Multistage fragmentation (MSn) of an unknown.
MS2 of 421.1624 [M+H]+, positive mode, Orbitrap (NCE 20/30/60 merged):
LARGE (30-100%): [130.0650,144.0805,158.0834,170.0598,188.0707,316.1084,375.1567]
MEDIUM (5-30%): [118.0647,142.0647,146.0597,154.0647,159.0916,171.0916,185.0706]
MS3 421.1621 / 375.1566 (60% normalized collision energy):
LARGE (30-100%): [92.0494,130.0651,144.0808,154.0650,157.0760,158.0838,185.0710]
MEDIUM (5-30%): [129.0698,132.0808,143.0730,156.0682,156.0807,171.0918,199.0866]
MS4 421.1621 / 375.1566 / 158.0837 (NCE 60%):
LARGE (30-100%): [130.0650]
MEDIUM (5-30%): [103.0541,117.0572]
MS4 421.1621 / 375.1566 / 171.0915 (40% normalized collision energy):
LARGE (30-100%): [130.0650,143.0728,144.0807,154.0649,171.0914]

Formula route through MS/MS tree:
C21H21N6O4+, minus CH2O2 gives C20H19N6O2+, minus C10H9N4O2 gives C10H10N2+
C21H21N6O4+, minus CH2O2 gives C20H19N6O2+, minus C9H8N4O2 gives C11H11N2+
{"formula": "C21H20N6O4", "smiles": "Cn1nnc(-c2ccc(OCC(=O)NC(Cc3c[nH]c4ccccc34)C(=O)O)cc2)n1"}
